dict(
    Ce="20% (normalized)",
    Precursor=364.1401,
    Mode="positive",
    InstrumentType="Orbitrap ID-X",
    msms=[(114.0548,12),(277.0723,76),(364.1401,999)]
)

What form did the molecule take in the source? [M+H]+
Exact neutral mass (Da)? 363.1331
PRECURSOR_FORMULA: C19H18N5O3+
Which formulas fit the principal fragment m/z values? 277.0723 C15H9N4O2+
Fragment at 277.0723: C15H9N4O2+
Which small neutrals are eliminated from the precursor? C4H9NO (morpholine) to 277.0723
Elemental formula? C19H17N5O3
Double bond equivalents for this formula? 14
Structural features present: amide; benzene ring; pyridine; morpholine; imidazole
Propose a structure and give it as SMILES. Nc1nc2cc(-c3ccc4ncc(C(=O)N5CCOCC5)n4c3)ccc2o1
Exam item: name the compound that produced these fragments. Serabelisib
